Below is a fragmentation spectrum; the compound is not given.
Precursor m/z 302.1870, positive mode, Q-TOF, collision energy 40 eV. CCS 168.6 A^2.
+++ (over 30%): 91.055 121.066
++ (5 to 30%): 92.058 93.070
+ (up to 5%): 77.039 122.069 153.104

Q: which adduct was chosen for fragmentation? [M+H]+
Which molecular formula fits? C17H23N3O2
Structural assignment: COc1ccccc1CNCC1CCOC1c1ccnn1C
